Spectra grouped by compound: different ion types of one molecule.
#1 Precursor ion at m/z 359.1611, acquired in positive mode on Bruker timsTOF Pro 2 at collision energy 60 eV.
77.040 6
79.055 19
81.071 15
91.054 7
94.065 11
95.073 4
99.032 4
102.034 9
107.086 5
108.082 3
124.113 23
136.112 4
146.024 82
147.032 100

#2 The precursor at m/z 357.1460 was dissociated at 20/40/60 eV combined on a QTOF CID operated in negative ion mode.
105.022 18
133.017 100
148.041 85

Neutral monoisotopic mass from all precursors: 358.1538 from 359.1611 as [M+H]+; 358.1533 from 357.1460 as [M-H]-.
{"formula": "C19H22N2O5", "fragments": "from the [M+H]+ precursor, 147.032 C8H5NO2+; 146.024 C8H4NO2+; 124.113 C8H14N+; 81.071 C6H9+; 79.055 C6H7+", "smiles": "COc1cc(C#N)ccc1OCC(=O)N1C(C(=O)O)CC2CCCCC21"}
